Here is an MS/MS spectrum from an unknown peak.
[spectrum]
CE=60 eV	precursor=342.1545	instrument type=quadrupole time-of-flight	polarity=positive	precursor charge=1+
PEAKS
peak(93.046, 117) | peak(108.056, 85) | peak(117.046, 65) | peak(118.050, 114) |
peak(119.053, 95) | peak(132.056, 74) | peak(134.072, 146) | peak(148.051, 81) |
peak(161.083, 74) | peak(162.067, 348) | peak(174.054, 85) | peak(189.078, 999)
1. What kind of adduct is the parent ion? [M+H]+
2. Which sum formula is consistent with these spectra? C15H18F3N5O
3. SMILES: C1CN(C(=O)c2c(C)nn(C)c2-n2cccn2)CCC1C(F)(F)F
